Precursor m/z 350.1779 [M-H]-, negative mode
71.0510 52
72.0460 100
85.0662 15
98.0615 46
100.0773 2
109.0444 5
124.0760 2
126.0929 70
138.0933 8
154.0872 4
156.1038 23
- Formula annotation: C19H26FNO4
- The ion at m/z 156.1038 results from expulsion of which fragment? C11H11FO2
- Which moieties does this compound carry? carboxylic acid, amide, benzene ring, aryl fluoride
- Putative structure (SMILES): CC(CCc1ccccc1F)C(=O)N(CCC(=O)O)C1CCOCC1
- Which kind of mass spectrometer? Bruker timsTOF Pro 2
- Which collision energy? 60 eV
- CCS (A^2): 186.9
